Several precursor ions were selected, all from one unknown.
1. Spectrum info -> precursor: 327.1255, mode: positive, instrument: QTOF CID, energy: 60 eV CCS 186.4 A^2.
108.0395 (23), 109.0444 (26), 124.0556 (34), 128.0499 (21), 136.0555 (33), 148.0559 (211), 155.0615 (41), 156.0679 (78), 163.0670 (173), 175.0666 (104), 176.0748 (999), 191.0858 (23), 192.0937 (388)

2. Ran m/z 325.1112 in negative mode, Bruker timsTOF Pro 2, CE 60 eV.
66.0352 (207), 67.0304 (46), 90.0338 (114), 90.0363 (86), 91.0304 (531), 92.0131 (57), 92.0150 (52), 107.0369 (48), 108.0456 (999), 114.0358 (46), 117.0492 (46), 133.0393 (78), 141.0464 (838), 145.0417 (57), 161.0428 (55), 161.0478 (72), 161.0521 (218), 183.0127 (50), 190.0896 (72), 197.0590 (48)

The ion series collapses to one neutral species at 326.1182 from 327.1255 as [M+H]+; 326.1185 from 325.1112 as [M-H]-.
{"formula": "C17H15FN4O2", "fragments": "from the [M+H]+ precursor, 192.0937 C10H11FN3+; 176.0748 C10H9FN2+; 175.0666 C10H8FN2+; 163.0670 C9H8FN2+; 156.0679 C10H8N2+", "smiles": "Cc1ccc(C(=O)NCc2ccc(-n3ccnc3)c(F)c2)c(=O)[nH]1"}
